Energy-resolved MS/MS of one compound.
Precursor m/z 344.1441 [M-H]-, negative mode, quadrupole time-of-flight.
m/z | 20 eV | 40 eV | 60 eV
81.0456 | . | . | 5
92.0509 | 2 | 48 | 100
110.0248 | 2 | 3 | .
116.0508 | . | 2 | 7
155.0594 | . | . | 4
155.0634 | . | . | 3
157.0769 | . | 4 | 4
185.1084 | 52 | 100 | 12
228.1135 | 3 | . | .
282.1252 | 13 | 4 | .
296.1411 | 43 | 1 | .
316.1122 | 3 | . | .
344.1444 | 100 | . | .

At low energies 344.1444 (C18H22N3O2S-) dominates the spectrum; 92.0509 (C6H6N-) does so at high energies.
Formula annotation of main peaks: 296.1411 C17H18N3O2-, 282.1252 C16H16N3O2-, 185.1084 C12H13N2-, 92.0509 C6H6N-
Write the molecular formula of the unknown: C18H23N3O2S
SMILES: CCCc1c(C(=O)NCC2(O)CCSC2)cnn1-c1ccccc1
